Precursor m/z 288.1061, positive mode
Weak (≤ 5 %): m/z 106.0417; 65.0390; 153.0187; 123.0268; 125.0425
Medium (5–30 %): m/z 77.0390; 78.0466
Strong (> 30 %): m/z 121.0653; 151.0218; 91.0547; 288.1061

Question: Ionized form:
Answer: [M+H]+
Question: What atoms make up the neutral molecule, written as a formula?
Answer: C16H17NO2S
Question: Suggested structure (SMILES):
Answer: C1CCc2cc(C(=O)NCc3cccc(OC)c3)sc21
Question: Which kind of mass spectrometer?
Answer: Bruker timsTOF Pro 2
Question: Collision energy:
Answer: stepped 20/40/60 eV
Question: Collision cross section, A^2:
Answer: 170.3
